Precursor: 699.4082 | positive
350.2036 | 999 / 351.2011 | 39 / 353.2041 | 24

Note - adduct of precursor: [2M+Na]+
Formula: C20H26N4O
Which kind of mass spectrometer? Bruker timsTOF Pro 2
Energy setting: 20 eV
Collision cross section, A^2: 268.8
